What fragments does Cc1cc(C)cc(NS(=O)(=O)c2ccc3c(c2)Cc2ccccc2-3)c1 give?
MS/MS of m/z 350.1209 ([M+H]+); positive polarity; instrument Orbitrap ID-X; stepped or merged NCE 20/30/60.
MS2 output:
ms2 <- data.frame(mz = c(106.065, 120.080, 121.088, 136.076, 146.060, 147.068, 160.075, 165.070, 181.065, 229.032),
  i = c(13, 6, 100, 5, 3, 4, 5, 26, 7, 13),
  ann = c("C7H8N+", "C8H10N+", "C8H11N+", NA, NA, NA, NA, "C13H9+", NA, "C13H9O2S+"))
